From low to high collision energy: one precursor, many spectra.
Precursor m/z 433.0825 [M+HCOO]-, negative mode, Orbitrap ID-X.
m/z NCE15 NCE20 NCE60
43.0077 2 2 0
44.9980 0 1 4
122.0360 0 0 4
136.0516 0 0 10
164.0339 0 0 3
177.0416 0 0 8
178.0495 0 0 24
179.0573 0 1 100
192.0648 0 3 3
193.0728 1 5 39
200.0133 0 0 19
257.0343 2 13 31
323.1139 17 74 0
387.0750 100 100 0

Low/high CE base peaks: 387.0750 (C17H15N4O5S-) / 179.0573 (C7H7N4O2-).
- Base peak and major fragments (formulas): 387.0750 C17H15N4O5S-; 257.0343 C8H9N4O4S-; 193.0728 C8H9N4O2-; 179.0573 C7H7N4O2-; 178.0495 C7H6N4O2-
- what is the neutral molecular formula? C17H16N4O5S
- Identify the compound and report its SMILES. Cn1c(=O)c2c(nc(S(C)(=O)=O)n2C)n(CC#Cc2cccc(O)c2)c1=O
